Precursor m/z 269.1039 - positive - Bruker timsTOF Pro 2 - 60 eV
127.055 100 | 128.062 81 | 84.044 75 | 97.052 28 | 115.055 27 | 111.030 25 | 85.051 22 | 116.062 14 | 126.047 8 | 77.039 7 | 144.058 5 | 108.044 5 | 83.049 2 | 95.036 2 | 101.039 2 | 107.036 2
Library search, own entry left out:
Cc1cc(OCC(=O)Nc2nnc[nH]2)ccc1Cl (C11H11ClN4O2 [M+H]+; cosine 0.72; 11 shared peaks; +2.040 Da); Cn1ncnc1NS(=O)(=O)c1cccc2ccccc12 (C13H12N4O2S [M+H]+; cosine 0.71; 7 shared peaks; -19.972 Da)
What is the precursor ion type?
[M+H]+
Molecular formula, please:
C14H12N4O2
Assign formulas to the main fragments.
128.062 C10H8+, 127.055 C10H7+, 126.047 C10H6+, 116.062 C9H8+, 115.055 C9H7+, 111.030 C3H3N4O+, 97.052 C3H5N4+, 85.051 C2H5N4+
What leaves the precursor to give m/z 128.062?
C4H5N4O2
What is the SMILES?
O=C(COc1cccc2ccccc12)Nc1nnc[nH]1
Identified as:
2-(naphthalen-1-yloxy)-N-(4H-1,2,4-triazol-3-yl)acetamide
